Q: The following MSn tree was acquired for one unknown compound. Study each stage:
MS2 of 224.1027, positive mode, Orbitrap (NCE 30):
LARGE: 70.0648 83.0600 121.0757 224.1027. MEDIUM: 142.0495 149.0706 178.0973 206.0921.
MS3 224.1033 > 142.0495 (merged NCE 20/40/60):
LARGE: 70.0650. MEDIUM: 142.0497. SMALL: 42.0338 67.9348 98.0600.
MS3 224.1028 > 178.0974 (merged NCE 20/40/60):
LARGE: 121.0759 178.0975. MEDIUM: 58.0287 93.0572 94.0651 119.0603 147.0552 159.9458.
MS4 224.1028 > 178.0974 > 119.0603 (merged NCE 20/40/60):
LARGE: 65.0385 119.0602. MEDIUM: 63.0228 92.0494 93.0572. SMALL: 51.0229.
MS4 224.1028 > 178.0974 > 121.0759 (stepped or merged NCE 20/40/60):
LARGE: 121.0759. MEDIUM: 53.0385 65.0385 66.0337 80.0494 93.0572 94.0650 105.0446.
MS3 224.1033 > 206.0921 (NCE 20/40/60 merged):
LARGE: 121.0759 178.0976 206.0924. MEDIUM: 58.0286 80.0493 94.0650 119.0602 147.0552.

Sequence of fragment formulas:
C10H14N3O3+ -(C4H6N2)-> C6H8NO3+
C10H14N3O3+ -(CH2O2)-> C9H12N3O+ -(C2H5NO)-> C7H7N2+
C10H14N3O3+ -(CH2O2)-> C9H12N3O+ -(C2H3NO)-> C7H9N2+
C10H14N3O3+ -(H2O)-> C10H12N3O2+
Ion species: [M+H]+
Give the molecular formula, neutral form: C10H13N3O3
Structure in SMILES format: CN1C(=O)CC(C(=O)O)C1c1ccnn1C
